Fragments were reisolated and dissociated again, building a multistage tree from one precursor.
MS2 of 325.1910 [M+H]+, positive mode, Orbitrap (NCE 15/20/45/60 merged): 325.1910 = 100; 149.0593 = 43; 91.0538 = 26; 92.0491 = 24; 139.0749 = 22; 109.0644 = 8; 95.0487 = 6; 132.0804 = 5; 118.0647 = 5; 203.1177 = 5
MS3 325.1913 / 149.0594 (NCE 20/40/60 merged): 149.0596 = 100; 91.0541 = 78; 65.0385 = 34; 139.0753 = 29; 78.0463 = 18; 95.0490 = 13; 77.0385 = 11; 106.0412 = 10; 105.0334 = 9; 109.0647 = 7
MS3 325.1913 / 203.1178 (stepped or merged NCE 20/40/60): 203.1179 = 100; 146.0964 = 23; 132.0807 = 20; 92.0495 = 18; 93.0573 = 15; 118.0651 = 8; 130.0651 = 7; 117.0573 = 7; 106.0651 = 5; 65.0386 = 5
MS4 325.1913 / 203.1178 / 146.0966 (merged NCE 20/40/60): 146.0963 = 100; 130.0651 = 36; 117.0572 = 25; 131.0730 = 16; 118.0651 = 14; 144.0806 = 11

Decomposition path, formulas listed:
C20H25N2O2+, minus C11H16N2 gives C9H9O2+
C20H25N2O2+, minus C8H10O gives C12H15N2O+, minus C2H3NO gives C10H12N+
formula: C20H24N2O2
smiles: COc1cc(C(=O)N2CCC(Cc3cccnc3)CC2)ccc1C
